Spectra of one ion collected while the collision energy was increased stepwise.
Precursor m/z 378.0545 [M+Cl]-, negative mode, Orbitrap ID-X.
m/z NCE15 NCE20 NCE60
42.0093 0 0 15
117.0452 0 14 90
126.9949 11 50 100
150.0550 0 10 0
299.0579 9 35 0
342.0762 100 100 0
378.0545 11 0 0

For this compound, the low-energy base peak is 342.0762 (C16H13ClN5O2-) and the high-energy base peak is 126.9949 (C6H4ClO-).
So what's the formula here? C16H14ClN5O2. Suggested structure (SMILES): O=C(COc1ccc(Cl)cc1)NCc1nnnn1-c1ccccc1.
